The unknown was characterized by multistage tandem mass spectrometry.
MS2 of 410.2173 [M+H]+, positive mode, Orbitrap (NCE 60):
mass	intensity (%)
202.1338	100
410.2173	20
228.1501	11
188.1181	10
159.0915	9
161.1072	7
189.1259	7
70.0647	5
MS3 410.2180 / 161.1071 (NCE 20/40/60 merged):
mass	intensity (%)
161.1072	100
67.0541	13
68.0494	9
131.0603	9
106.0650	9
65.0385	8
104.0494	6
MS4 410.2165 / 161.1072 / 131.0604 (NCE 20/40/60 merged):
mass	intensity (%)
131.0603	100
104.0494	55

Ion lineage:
C20H27F3N5O+, minus C10H14F3N3O gives C10H13N2+, minus C2H6 gives C8H7N2+
{"formula": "C20H26F3N5O", "smiles": "O=C1C(N2CCN(c3nc(C4CC4)nc4c3CCC4)CC2)CCN1CC(F)(F)F"}
